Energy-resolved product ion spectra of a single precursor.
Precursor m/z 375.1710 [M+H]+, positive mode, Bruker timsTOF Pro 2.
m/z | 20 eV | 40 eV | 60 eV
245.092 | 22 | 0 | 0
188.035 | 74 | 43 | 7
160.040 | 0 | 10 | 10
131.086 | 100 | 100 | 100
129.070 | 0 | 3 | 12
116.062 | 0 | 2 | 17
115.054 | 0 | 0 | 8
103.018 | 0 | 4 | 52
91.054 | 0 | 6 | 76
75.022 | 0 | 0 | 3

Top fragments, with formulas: 245.092 C13H13N2O3+; 188.035 C10H6NO3+; 160.040 C9H6NO2+; 131.086 C10H11+; 129.070 C10H9+; 116.062 C9H8+; 103.018 C7H3O+; 91.054 C7H7+. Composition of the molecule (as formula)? C23H22N2O3. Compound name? N-cyclopropyl-2-methyl-1,3-dioxo-N-(1,2,3,4-tetrahydronaphthalen-1-yl)-2,3-dihydro-1H-isoindole-5-carboxamide. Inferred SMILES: CN1C(=O)c2ccc(C(=O)N(C3CC3)C3CCCc4ccccc43)cc2C1=O.
